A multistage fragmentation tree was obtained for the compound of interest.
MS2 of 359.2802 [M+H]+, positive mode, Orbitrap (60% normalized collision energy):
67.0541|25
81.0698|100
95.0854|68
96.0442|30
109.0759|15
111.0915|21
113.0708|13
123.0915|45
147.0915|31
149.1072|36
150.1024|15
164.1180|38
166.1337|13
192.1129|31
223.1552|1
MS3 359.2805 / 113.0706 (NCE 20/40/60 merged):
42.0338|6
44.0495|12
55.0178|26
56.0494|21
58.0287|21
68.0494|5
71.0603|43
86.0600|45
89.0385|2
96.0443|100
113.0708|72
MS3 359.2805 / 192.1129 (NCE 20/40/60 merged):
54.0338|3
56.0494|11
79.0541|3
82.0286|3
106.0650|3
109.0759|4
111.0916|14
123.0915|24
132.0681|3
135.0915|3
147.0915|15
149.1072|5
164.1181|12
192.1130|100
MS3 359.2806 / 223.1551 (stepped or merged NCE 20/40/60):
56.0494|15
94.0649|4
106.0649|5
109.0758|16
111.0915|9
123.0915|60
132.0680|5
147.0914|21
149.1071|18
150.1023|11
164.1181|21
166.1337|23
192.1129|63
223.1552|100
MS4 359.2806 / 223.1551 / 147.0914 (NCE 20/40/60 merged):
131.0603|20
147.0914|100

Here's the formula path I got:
C21H35N4O+, minus C16H26N2 gives C5H9N2O+
C21H35N4O+, minus C11H21N gives C10H14N3O+
C21H35N4O+, minus C10H16 gives C11H19N4O+, minus C2H8N2O gives C9H11N2+
- Formula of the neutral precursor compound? C21H34N4O
- Annotation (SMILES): Cc1nn(C)c(C)c1C1C(NC2CCC3(CCCC3)CC2)CC(=O)N1C
